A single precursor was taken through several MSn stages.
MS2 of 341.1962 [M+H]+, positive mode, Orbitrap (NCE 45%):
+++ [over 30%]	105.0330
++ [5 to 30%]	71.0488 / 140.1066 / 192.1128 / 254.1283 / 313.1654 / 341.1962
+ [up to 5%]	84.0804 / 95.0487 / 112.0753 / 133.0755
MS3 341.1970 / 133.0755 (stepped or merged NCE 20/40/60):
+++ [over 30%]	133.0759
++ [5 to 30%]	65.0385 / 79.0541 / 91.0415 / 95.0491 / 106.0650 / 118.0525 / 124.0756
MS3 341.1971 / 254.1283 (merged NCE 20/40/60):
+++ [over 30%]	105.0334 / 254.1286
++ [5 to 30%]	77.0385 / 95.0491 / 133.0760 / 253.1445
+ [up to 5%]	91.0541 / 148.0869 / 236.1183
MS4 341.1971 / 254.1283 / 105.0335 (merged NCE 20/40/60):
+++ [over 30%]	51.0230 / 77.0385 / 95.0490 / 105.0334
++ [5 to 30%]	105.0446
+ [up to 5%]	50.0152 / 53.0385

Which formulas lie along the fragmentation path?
C19H25N4O2+, minus C11H16N2O2 gives C8H9N2+
C19H25N4O2+, minus C4H9NO gives C15H16N3O+, minus C8H11N3 gives C7H5O+
Q: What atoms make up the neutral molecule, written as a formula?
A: C19H24N4O2
Q: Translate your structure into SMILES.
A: O=C(Nc1cn[nH]c1C1CCCN(C2CCOC2)C1)c1ccccc1
